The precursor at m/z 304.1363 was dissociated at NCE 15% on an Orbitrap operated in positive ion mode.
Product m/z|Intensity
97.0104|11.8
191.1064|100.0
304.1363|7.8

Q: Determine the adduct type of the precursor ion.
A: [M+H]+
Q: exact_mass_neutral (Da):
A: 303.1293
Q: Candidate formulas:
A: C9H17N7O5 (-0.3 ppm), C17H21NO2S (-0.9 ppm), C14H19F2NO4 (+2.7 ppm), C10H21N7S2 (-3.2 ppm), C14H22FNO3S (-4.7 ppm); 16 CHNOPSFCl formulas within 5 ppm
Q: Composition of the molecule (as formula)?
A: C17H21NO2S
Q: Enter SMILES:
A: CC(C)CCOc1ccc(C(=O)NCc2cccs2)cc1
